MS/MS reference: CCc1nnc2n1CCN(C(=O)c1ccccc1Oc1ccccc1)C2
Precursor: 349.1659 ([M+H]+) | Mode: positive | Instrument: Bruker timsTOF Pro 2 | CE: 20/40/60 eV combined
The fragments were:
{77.039  3 [C6H5+] / 115.055  9 / 141.070  13 [C11H9+] / 168.057  3 / 169.064  2 [C12H9O+] / 197.060  100 [C13H9O2+] / 349.167  64 [C20H21N4O2+]}
Collision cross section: 177.6
